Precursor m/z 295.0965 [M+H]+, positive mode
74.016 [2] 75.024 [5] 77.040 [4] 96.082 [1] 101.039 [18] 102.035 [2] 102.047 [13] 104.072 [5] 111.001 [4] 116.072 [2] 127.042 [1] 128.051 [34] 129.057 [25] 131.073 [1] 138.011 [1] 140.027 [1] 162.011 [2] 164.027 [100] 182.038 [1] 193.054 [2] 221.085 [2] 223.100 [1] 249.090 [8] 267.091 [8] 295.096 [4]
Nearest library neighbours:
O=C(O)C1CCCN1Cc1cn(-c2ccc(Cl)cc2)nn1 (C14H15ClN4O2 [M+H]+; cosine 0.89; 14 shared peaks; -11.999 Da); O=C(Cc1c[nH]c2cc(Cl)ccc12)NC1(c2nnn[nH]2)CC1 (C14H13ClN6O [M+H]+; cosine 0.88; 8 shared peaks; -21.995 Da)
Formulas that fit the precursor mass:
C13H15ClN4O2 (+3.0 ppm), C12H15N4O3P (+3.6 ppm), C13H14F4O3 (+4.5 ppm), C19H15FS (+4.7 ppm), C7H16F2N2O8 (+6.0 ppm); 47 CHNOPSFCl formulas within 10 ppm
Give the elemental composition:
C13H15ClN4O2
Top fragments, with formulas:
249.090 C12H14ClN4+; 111.001 C6H4Cl+; 104.072 C4H10NO2+; 77.040 C6H5+; 75.024 C6H3+
Structure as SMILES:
CC(C(=O)O)N(C)Cc1cn(-c2ccc(Cl)cc2)nn1
Which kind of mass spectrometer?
Bruker timsTOF Pro 2
CE:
20/40/60 eV combined
Collision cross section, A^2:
171.3
